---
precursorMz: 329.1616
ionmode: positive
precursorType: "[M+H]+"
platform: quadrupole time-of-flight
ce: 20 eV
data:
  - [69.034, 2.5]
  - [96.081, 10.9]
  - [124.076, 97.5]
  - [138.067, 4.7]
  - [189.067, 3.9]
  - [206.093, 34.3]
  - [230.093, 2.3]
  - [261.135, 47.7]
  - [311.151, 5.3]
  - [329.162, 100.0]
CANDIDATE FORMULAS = C10H20N10OS (+0.3 ppm), C14H29FO3S2 (+0.3 ppm), C17H20N4O3 (+2.4 ppm), C14H26F2O4S (+7.1 ppm), C10H25FN6OS2 (+8.5 ppm); 44 CHNOPSFCl formulas within 10 ppm
FORMULA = C17H20N4O3
FRAGMENTS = 261.135 C13H17N4O2+, 206.093 C10H12N3O2+, 124.076 C7H10NO+
NAME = 2-cyclopropaneamido-N-(1-cyclopropyl-5-oxopyrrolidin-3-yl)pyridine-4-carboxamide
SMILES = O=C(NC1CC(=O)N(C2CC2)C1)c1ccnc(NC(=O)C2CC2)c1
